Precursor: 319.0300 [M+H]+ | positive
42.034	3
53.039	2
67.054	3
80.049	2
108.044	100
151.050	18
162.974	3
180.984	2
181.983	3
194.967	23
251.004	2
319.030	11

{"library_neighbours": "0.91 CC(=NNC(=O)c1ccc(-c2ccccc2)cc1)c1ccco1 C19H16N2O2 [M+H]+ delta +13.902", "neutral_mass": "318.0230", "formula": "C15H11ClN2O2S", "rdbe": "11", "smiles": "CC(=NNC(=O)c1sc2ccccc2c1Cl)c1ccco1", "instrument": "Orbitrap ID-X", "collision_energy": "30% (normalized)"}
